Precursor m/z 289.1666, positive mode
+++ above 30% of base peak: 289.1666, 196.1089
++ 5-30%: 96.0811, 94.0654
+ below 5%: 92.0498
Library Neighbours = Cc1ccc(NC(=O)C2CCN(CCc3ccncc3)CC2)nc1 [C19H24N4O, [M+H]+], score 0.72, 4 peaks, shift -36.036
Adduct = [M+H]+
Neutral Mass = 288.1586
Formula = C15H20N4O2
Rdbe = 8
Smiles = O=C1CNC(=O)N1CC1CCCN(Cc2cccnc2)C1
Instrument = Bruker timsTOF Pro 2
Collision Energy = 20 eV
Ccs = 169.5
